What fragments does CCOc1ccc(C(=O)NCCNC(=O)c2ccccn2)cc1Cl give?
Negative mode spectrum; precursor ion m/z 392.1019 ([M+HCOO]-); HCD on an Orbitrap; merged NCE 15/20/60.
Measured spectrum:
41.998(11)
44.998(100)
121.040(4)
182.001(3)
346.096(56)
